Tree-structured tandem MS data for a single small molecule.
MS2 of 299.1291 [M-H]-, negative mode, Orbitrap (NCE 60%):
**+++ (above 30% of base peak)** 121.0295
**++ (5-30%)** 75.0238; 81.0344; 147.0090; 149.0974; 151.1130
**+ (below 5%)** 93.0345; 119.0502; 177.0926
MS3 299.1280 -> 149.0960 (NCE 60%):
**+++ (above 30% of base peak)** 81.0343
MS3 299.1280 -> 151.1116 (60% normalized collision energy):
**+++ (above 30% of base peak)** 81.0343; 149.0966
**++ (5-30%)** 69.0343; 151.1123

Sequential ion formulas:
C18H19O4- -(C8H4O3)-> C10H15O-
{"formula": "C18H20O4", "smiles": "O=C(O)c1ccccc1C(=O)OC1CC2CC1C1CCCC21"}
